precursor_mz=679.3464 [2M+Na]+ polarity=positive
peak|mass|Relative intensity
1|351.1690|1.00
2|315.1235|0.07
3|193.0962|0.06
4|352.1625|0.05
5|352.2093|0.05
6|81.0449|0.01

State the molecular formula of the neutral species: C19H24N2O3. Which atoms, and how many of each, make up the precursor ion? C38H48N4NaO6+. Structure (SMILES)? COC1CC(C(=O)NCCOc2ccc3ccccc3c2)N(C)C1. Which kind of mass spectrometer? Bruker timsTOF Pro 2. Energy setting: stepped 20/40/60 eV. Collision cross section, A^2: 255.2.
